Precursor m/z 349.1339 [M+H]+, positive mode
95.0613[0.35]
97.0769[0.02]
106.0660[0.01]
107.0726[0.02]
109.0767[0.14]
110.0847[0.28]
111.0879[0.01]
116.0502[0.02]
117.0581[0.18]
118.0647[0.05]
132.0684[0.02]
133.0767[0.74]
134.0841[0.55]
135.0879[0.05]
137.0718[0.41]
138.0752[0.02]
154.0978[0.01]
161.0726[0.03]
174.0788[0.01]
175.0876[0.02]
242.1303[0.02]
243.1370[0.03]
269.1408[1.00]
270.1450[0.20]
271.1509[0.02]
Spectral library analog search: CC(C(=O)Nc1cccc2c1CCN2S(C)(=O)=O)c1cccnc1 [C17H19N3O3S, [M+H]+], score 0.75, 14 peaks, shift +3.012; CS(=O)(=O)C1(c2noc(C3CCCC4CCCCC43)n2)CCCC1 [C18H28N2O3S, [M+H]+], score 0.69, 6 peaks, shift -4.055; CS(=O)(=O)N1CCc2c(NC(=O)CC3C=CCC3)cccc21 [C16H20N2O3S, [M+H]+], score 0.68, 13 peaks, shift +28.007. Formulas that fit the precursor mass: C8H22ClFN8O2S (+2.1 ppm), C16H20N4O3S (+2.9 ppm), C8H25ClN8OS2 (-4.3 ppm), C11H20F4N4O2S (+6.6 ppm); 87 CHNOPSFCl formulas within 10 ppm. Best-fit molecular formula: C16H20N4O3S. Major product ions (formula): 269.1408 C15H17N4O+; 137.0718 C7H9N2O+; 134.0841 C8H10N2+; 133.0767 C8H9N2+; 95.0613 C5H7N2+. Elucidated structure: c1(NC(=O)CCc2cnn(C)c2)cccc2c1CCN2S(C)(=O)=O. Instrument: Bruker timsTOF Pro 2. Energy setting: 40 eV. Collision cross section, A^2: 167.9.
